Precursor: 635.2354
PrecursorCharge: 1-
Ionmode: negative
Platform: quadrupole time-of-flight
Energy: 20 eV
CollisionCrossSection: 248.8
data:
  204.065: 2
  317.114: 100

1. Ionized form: [2M-H]-
2. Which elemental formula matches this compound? C16H18N2O5
3. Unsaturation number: 9
4. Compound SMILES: O=C(O)C1COCCN1C(=O)c1cccc(N2CCCC2=O)c1
